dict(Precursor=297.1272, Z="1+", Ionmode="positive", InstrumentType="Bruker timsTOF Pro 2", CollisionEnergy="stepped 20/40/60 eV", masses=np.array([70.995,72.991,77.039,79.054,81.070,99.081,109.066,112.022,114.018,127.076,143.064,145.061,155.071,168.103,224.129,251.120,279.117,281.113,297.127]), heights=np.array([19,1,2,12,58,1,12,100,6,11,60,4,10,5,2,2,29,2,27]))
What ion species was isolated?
[M+H]+
Which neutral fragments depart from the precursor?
H2O (water) to 279.117
Anyone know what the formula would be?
C14H20N2O3S
What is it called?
3-{methyl[(2-methyl-1,3-thiazol-4-yl)methyl]carbamoyl}cyclohexane-1-carboxylic acid
Candidate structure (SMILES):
Cc1nc(CN(C)C(=O)C2CCCC(C(=O)O)C2)cs1
